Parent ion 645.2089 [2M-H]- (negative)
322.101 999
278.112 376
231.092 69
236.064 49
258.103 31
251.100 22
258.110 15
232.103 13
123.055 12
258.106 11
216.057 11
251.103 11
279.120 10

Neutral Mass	323.1081
Formula	C15H15F2N3O3
Fragments	322.101 C15H14F2N3O3-, 278.112 C14H14F2N3O-
Smiles	Cc1cc(F)c(C(=O)Nc2cnn(C(C)(C)C(=O)O)c2)cc1F
Instrument	Bruker timsTOF Pro 2
Collision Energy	40 eV
Ccs	246.4
